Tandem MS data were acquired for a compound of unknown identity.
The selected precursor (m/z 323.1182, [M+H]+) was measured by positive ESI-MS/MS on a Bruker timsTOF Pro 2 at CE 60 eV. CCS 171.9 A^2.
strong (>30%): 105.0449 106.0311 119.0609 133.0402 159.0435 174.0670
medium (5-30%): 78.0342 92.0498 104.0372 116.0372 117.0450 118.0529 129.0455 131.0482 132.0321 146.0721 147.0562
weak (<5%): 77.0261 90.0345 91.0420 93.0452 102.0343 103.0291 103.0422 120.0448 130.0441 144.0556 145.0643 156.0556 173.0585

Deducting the [M+H]+ adduct from the precursor gives 323.1182 - 1.0073 = 322.1109 Da.
Of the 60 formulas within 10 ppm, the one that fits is C14H18N4O3S (+3.0 ppm, RDBE 8).
Main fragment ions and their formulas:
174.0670 C9H8N3O+, loss of C5H11NO2S
146.0721 C8H8N3+, loss of C6H11NO3S
133.0402 C7H5N2O+, loss of C7H14N2O2S
132.0321 C7H4N2O+, loss of C7H15N2O2S
119.0609 C7H7N2+, loss of C7H12N2O3S
106.0311 C3H8NOS+, loss of C11H11N3O2
105.0449 C6H5N2+, loss of C8H14N2O3S
104.0372 C6H4N2+, loss of C8H15N2O3S
78.0342 C5H4N+, loss of C9H15N3O3S
Rough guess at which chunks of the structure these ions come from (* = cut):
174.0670 *C(=O)c1c[nH]cc1-c1cnn(C)c1
146.0721 *c1c[nH]cc1-c1cnn(C)c1
Our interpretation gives 2-methyl-4-[4-(1-methyl-1H-pyrazol-4-yl)-1H-pyrrole-3-carbonyl]-1lambda6-thiomorpholine-1,1-dione (C14H18N4O3S): C1CN(C(=O)c2c[nH]cc2-c2cnn(C)c2)CC(C)S1(=O)=O
Note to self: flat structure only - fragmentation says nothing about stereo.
